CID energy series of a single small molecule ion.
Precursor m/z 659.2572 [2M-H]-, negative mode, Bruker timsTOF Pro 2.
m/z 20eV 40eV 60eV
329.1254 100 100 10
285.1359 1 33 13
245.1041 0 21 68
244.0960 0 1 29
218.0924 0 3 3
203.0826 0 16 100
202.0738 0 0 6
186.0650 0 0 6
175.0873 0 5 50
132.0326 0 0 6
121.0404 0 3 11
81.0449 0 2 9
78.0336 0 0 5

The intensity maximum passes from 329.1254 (C16H17N4O4-) at low energy to 203.0826 (C11H11N2O2-) at high energy.
- Neutral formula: C16H18N4O4
- Resolved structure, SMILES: CC(C)C(NC(=O)c1cncc(C(=O)O)c1)c1nc(C2CC2)no1
- Name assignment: 5-{[1-(3-cyclopropyl-1,2,4-oxadiazol-5-yl)-2-methylpropyl]carbamoyl}pyridine-3-carboxylic acid
